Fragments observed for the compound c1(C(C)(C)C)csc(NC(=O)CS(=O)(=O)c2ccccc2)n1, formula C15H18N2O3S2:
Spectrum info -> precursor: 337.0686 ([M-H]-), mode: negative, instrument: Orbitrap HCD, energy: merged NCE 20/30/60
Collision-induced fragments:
{63.9619, 38}(O2S-) {78.9854, 30}(CH3O2S-) {155.0165, 100}(C7H7O2S-) {155.0639, 2}(C7H11N2S-) {180.9957, 14}(C8H5O3S-) {337.0682, 26}(C15H17N2O3S2-).
